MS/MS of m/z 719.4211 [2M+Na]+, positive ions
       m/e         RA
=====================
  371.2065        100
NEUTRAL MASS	348.2161
FORMULA	C18H28N4O3
INSTRUMENT	Bruker timsTOF Pro 2
COLLISION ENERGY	stepped 20/40/60 eV
CCS	278.9
